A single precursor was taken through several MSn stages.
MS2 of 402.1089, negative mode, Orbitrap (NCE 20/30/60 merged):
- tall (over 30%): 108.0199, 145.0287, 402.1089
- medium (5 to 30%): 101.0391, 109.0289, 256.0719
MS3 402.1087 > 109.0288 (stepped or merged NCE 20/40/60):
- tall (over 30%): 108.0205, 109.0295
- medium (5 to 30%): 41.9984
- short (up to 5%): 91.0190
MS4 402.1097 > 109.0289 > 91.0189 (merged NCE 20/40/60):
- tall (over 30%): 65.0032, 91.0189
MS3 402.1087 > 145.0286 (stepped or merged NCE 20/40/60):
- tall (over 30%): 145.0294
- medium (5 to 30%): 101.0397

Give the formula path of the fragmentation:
C22H16N3O5- -(C16H11N3O3)-> C6H5O2- -(H2O)-> C6H3O-
C22H16N3O5- -(C13H11N3O3)-> C9H5O2-
Adduct	[M-H]-
Formula	C22H17N3O5
Smiles	O=C(Nc1cnn(CC2COc3ccccc3O2)c1)c1cc(=O)c2ccccc2o1
